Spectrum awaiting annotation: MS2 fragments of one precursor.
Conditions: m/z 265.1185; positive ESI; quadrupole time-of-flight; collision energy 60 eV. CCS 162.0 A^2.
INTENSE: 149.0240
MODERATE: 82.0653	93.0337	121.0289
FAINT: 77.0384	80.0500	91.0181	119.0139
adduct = [M+H]+
neutral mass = 264.1110
precursor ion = C13H17N2O4+
fragments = 149.0240 C8H5O3+, 121.0289 C7H5O2+, 93.0337 C6H5O+
diagnostic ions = 77.0384 = phenyl
formula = C13H16N2O4
rdbe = 7
groups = amide; alcohol; secondary amine; benzene ring; pyrrolidine
smiles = O=C(NCC1CNCC1O)c1cccc2c1OCO2
name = N-[(4-hydroxypyrrolidin-3-yl)methyl]-1,3-dioxaindane-4-carboxamide
